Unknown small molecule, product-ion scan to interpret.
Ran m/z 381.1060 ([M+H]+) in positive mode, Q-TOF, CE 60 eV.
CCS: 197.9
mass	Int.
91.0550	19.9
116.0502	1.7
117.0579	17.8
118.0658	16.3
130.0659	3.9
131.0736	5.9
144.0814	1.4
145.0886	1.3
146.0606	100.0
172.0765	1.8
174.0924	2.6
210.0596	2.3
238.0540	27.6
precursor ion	C16H21N4O3S2+
fragments	238.0540 C11H12NO3S+; 146.0606 C9H8NO+; 131.0736 C9H9N+; 130.0659 C9H8N+; 118.0658 C8H8N+; 117.0579 C8H7N+; 91.0550 C7H7+
formula	C16H20N4O3S2
rdbe	9
groups	amide; aniline nitrogen; sulfonamide; benzene ring
smiles	Cc1cc(N2CCCS2(=O)=O)ccc1C(=O)Nc1nnc(C(C)C)s1
